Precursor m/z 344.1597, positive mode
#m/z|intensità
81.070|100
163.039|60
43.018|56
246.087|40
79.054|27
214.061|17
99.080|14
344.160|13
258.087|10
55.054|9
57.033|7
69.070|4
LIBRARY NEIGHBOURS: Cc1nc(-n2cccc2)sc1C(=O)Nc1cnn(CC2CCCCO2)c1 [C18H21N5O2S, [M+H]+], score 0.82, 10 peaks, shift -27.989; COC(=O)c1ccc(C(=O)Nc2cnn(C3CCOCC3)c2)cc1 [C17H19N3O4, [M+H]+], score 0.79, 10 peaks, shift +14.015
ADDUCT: [M+H]+
FORMULA: C18H21N3O4
PRECURSOR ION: C18H22N3O4+
SMILES: COC(=O)c1ccc(C(=O)Nc2cnn(CC3CCCCO3)c2)cc1
INSTRUMENT: Orbitrap ID-X
COLLISION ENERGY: 45% (normalized)
